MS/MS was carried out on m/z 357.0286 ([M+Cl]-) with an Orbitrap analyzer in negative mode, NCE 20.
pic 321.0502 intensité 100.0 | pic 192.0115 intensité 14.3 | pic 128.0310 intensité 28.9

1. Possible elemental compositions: C15H12F2N2O2S (+1.4 ppm), C12H13F3N2O3S (-2.2 ppm), C10H13ClF2N6S (+4.0 ppm); 46 CHNOPSFCl formulas within 5 ppm
2. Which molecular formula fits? C15H12F2N2O2S
3. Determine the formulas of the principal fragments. 321.0502 C15H11F2N2O2S-
4. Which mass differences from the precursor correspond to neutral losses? ClH (hydrogen chloride) to 321.0502
5. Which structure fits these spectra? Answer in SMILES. Fc1cc(F)cc(NC(=S)NCc2ccc3c(c2)OCO3)c1
